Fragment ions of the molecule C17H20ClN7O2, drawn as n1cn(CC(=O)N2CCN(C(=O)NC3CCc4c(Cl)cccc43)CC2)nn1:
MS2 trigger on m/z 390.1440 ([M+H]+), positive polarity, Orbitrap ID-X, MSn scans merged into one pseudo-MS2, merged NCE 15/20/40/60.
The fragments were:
#m/z (Th),I(rel),assignment
42.0339,10,C2H4N+
55.0291,13,C2H3N2+
56.0495,17,C3H6N+
70.0287,20,C3H4NO+
70.0651,22,C4H8N+
83.0603,13,C4H7N2+
85.0760,13,C4H9N2+
99.0917,9,C5H11N2+
112.0869,10,C5H10N3+
113.0709,25,C5H9N2O+
115.0542,20,C9H7+
116.0621,21,C9H8+
125.0709,11,C6H9N2O+
138.0662,24,C6H8N3O+
151.0310,34,C9H8Cl+
156.0768,9,C6H10N3O2+
167.0928,33,C7H11N4O+
169.1085,13,
195.0877,20,
240.1205,100,C8H14N7O2+
